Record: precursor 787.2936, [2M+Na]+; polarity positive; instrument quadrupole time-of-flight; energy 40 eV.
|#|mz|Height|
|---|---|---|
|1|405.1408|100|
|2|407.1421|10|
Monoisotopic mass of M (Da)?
382.1515
Which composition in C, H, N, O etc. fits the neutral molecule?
C22H23FN2OS
